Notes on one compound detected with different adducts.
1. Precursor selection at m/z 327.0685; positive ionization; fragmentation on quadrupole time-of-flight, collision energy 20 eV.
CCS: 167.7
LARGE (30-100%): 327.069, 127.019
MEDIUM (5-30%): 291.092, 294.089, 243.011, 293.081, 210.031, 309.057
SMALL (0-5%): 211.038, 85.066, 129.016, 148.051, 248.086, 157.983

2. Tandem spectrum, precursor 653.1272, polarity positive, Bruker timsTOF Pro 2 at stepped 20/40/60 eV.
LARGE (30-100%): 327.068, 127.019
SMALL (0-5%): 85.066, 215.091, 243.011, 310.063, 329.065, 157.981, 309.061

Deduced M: 326.0612 from 327.0685 as [M+H]+; 326.0600 from 653.1272 as [2M+H]+.
1. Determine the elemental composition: C13H15ClN4O2S
2. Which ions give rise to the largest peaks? from the [2M+H]+ precursor, 327.068 C13H16ClN4O2S+, 85.066 C5H9O+
3. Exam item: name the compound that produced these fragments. 3-{[(3-chloropyridin-4-yl)methyl]sulfanyl}-4-[(oxolan-2-yl)methyl]-4,5-dihydro-1H-1,2,4-triazol-5-one
4. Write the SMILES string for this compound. O=c1[nH]nc(SCc2ccncc2Cl)n1CC1CCCO1
